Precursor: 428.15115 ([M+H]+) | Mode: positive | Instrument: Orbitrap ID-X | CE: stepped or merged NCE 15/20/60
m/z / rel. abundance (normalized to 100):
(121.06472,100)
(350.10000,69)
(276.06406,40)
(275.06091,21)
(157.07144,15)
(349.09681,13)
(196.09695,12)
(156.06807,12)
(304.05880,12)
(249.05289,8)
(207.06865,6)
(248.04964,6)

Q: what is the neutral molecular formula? C23H25NO5S
SMILES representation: COc1ccc(CN(C(=O)Cc2cccs2)c2cc(OC)c(OC)c(OC)c2)cc1
Exam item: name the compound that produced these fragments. VII-31
